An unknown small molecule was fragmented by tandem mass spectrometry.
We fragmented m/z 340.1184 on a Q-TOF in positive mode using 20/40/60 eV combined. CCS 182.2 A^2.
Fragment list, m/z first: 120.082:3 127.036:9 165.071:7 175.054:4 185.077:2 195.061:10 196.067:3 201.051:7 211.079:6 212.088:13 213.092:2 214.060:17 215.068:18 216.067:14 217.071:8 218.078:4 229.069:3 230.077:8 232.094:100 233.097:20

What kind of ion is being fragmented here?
[M+H]+
Formula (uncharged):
C17H19F2NO2S
SMILES:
CC(C)S(=O)(=O)Cc1cccc(NCc2ccc(F)c(F)c2)c1
So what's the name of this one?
N-[(3,4-difluorophenyl)methyl]-3-[(propane-2-sulfonyl)methyl]aniline
